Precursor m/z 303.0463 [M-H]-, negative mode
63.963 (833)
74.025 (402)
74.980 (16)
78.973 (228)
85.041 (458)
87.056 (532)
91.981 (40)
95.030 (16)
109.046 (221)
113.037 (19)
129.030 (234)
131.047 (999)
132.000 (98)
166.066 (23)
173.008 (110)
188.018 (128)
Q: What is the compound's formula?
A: C11H13FN2O5S
Q: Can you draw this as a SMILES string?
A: O=C(O)CNC(=O)CNS(=O)(=O)Cc1ccc(F)cc1
Q: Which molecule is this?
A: 2-{2-[(4-fluorophenyl)methanesulfonamido]acetamido}acetic acid
Q: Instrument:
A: Bruker timsTOF Pro 2
Q: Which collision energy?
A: 40 eV
Q: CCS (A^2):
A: 162.3
